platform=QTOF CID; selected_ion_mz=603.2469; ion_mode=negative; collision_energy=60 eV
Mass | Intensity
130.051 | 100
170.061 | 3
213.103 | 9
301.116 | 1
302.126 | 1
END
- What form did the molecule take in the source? [2M-H]-
- Write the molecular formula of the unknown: C16H18N2O4
- What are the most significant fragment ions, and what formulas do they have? 213.103 C13H13N2O-; 130.051 C5H8NO3-
- Any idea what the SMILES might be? Cc1ccc2c(CC(=O)N3CCOC(C(=O)O)C3)c[nH]c2c1
